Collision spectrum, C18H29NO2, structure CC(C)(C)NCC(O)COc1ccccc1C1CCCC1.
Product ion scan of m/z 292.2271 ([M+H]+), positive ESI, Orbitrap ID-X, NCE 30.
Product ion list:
292.2278:5 <C18H30NO2+>;236.1650:100 <C14H22NO2+>;201.1277:31 <C14H17O+>;189.1274:4 <C13H17O+>;175.1119:2 <C12H15O+>;168.1020:25 <C9H14NO2+>;150.0912:3 <C9H12NO+>;133.0647:31 <C9H9O+>;74.0598:44 <C3H8NO+>;58.0650:2 <C3H8N+>;57.0697:13 <C4H9+>;56.0493:13 <C3H6N+>
